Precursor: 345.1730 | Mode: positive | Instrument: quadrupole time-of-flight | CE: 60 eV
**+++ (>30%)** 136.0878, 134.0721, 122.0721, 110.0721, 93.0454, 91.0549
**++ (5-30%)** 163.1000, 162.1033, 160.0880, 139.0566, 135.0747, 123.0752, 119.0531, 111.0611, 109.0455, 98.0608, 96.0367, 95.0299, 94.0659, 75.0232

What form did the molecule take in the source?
[M+H]+
What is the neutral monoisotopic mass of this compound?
344.1649
Which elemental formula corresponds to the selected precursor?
C18H22FN4O2+
Which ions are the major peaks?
139.0566 C8H8FO+; 111.0611 C7H8F+; 109.0455 C7H6F+; 98.0608 C5H8NO+; 95.0299 C6H4F+; 75.0232 C6H3+
The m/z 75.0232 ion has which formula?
C6H3+
Loss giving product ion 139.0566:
C10H14N4O
What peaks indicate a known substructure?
109.0455 = fluorobenzyl
Proposed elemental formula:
C18H21FN4O2
DBE:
10
Does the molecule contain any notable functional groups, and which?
amide, aniline nitrogen, benzene ring, piperazine, pyrimidine, aryl fluoride
Structural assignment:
C1CN(c2nccc(C)n2)CCN1C(=O)C(C)Oc1ccccc1F
